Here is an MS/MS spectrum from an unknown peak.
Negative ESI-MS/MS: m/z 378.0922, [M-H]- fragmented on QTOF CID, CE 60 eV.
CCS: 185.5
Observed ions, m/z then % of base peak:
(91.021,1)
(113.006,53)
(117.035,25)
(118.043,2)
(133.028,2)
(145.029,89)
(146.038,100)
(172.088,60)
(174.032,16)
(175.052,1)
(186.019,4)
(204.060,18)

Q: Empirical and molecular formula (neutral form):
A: C20H17N3O3S
Q: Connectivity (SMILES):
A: Cc1nnc(SCc2cc(=O)oc3cc(O)ccc23)n1Cc1ccccc1
